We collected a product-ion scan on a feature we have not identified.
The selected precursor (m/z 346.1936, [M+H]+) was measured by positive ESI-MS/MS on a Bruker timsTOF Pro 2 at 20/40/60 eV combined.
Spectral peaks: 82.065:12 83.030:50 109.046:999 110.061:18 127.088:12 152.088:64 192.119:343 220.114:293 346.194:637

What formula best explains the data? C19H24FN3O2
Molecular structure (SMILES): Cc1cc(CN(C)C(=O)C2CCCN(Cc3cccc(F)c3)C2)no1
Compound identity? 1-[(3-fluorophenyl)methyl]-N-methyl-N-[(5-methyl-1,2-oxazol-3-yl)methyl]piperidine-3-carboxamide
